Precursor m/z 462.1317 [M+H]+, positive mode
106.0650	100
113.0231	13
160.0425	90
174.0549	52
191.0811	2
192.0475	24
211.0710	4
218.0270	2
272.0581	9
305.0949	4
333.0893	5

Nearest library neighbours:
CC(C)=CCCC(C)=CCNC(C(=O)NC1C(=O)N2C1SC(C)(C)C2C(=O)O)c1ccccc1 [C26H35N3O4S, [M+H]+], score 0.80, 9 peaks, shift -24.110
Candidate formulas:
C15H30ClFN5O2PS2 (-1.5 ppm), C23H17F2N7S (+2.2 ppm), C24H20ClN5O3 (-2.3 ppm), C21H23N3O7S (-2.7 ppm); 149 CHNOPSFCl formulas within 5 ppm
Which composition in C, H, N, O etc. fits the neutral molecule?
C21H23N3O7S
Formula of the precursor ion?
C21H24N3O7S+
Class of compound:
Organoheterocyclic compounds > Lactams > Beta lactams
What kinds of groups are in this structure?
ester, amide, lactam, primary amine, thioether, benzene ring
Any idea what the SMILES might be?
Cc1oc(=O)oc1COC(=O)C1N2C(=O)C(NC(=O)C(N)c3ccccc3)C2SC1(C)C
Name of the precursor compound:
Lenampicillin
Instrument:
Orbitrap ID-X
Collision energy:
NCE 20
